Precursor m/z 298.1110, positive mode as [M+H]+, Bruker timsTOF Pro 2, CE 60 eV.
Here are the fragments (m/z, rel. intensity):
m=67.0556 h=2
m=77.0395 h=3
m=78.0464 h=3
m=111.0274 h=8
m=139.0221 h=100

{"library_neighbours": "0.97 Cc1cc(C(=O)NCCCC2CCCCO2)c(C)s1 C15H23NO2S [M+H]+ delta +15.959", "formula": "C14H19NO4S", "rdbe": "6", "groups": "carboxylic acid, amide, thiophene", "smiles": "Cc1cc(C(=O)NCC2(C(=O)O)CCOCC2)sc1C"}
